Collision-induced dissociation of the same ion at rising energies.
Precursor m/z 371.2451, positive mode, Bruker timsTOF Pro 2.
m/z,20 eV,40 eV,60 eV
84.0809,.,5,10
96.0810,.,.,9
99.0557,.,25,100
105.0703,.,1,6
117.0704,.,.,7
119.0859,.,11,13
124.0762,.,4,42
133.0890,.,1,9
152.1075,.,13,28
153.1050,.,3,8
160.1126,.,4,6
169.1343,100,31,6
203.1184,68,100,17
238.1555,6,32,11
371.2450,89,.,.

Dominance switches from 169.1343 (C9H17N2O+) to 99.0557 (C4H7N2O+) across the collision energy range.
Fragmented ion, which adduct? [M+H]+. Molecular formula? C21H30N4O2. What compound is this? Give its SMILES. O=C(NCCN1CCc2ccccc2C1)N1CCC(N2CCCC2=O)CC1.
